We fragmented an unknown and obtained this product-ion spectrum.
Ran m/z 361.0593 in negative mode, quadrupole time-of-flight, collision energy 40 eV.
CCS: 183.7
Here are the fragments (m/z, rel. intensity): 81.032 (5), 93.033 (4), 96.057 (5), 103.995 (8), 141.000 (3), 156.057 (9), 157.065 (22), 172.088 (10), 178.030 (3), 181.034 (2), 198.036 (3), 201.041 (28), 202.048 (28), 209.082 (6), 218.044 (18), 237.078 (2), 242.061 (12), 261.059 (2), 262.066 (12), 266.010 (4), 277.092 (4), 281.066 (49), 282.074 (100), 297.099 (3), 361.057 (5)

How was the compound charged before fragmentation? [M-H]-. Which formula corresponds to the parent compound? C13H13F3N4O3S. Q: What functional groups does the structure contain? amide; aniline nitrogen; sulfonamide; benzene ring; pyrazole; trifluoromethyl. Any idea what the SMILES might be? c1cc(S(=O)(=O)Nc2ccn(C)n2)ccc1C(=O)NCC(F)(F)F.
